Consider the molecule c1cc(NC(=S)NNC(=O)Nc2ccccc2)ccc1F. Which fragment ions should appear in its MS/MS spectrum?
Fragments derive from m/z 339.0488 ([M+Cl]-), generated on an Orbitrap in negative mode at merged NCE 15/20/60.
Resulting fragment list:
DOMINANT (> 30 %) | 184.0341 303.0711 [C14H12FN4OS-]
INTERMEDIATE (5–30 %) | 72.9861 [CHN2S-] 135.0359 269.0835
MINOR (≤ 5 %) | 92.0500 [C6H6N-] 150.0464 176.0259 196.0563
